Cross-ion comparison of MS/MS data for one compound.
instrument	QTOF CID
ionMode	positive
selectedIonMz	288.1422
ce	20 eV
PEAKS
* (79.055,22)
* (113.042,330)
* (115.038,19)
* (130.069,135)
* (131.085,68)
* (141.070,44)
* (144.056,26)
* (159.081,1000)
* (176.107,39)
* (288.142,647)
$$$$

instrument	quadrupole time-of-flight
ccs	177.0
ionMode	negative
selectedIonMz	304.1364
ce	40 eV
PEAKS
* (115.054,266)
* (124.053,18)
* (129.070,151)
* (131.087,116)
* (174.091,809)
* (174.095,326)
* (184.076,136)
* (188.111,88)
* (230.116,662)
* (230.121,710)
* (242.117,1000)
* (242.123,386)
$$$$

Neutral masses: 305.1455 from 288.1422 as [M+H-H2O]+, 305.1437 from 304.1364 as [M-H]-.
Formula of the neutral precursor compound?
C17H23NO2S
MS2 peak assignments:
from the [M+H-H2O]+ precursor, 159.081 C11H11O+; 141.070 C11H9+; 131.085 C10H11+; 130.069 C6H12NS+; 113.042 C6H9S+
Proposed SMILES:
Cc1ccccc1C1CC1C(=O)NCC1(O)CCSCC1
